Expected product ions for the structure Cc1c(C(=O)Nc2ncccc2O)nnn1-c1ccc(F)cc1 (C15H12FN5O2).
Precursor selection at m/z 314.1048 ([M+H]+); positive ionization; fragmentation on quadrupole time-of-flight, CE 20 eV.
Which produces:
strong (>30%): 136.056 175.051 286.099 314.105
medium (5-30%): 111.056 137.035 148.058 151.051 178.067 258.104
CCS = 173.1
